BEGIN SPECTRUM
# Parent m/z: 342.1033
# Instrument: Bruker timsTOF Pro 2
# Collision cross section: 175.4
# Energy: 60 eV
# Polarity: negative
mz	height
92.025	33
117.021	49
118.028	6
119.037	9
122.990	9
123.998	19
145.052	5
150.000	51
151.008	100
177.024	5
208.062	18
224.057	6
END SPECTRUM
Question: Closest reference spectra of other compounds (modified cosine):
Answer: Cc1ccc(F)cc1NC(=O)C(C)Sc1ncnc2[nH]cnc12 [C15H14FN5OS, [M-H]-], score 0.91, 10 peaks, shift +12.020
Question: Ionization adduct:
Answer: [M-H]-
Question: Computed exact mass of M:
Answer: 343.1103
Question: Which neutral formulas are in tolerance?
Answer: C16H17N5O2S (+0.8 ppm), C8H18F5N5O2S (+1.3 ppm), C12H23ClFN3O3S (-7.8 ppm); 70 CHNOPSFCl formulas within 10 ppm
Question: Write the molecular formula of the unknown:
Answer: C16H17N5O2S
Question: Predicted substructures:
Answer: amide, thioether, benzene ring, imidazole, pyrimidine
Question: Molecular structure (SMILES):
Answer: CCOc1ccccc1NC(=O)C(C)Sc1ncnc2[nH]cnc12
